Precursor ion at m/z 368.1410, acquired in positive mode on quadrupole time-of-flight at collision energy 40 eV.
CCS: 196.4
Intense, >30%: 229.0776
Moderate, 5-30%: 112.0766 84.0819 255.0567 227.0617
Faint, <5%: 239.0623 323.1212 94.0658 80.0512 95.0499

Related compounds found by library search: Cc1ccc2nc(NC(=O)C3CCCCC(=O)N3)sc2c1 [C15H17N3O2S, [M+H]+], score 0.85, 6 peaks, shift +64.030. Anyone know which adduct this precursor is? [M+H]+. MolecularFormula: C20H18FN3O3. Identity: N-[2-(4-fluorophenyl)-1,3-benzoxazol-6-yl]-7-oxoazepane-2-carboxamide. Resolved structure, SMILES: O=C1CCCCC(C(=O)Nc2ccc3nc(-c4ccc(F)cc4)oc3c2)N1.
